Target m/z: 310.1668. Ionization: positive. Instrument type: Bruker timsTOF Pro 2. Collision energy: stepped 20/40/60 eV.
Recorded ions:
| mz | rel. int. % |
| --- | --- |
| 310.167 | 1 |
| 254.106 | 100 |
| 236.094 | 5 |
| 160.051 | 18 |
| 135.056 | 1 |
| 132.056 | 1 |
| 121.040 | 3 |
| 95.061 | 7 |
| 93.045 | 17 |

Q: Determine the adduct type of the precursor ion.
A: [M+H]+
Q: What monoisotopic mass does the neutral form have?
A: 309.1590
Q: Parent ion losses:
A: C4H8 (butene) to 254.106
Q: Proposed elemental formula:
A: C17H19N5O
Q: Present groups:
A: amide; benzene ring; imidazole
Q: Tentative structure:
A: Cc1cnc(C(=O)Nc2nc3ccccc3n2C(C)(C)C)cn1
